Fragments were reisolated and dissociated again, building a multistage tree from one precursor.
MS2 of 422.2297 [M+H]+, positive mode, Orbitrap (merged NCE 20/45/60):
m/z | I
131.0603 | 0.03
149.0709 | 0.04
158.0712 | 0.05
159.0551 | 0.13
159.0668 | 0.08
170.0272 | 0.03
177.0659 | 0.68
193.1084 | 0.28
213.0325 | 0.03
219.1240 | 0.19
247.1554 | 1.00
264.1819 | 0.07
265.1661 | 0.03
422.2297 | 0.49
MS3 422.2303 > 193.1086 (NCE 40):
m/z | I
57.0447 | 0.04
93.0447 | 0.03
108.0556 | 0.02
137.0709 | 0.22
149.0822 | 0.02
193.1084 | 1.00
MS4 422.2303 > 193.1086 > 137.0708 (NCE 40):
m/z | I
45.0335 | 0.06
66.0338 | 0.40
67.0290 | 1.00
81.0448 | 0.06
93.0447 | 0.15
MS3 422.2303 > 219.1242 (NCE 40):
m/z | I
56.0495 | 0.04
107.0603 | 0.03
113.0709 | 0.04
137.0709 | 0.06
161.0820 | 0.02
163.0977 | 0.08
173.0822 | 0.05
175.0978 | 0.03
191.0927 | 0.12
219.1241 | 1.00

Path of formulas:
C22H28N7O2+ -(C13H15N3O)-> C9H13N4O+ -(C2H4N2)-> C7H9N2O+
C22H28N7O2+ -(C11H13N3O)-> C11H15N4O+
Write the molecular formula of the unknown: C22H27N7O2
What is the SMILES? N(C(=O)c1cccc2[nH]c(C)nc12)C1CCCN(c2cc(N3CCOCC3)ncn2)C1
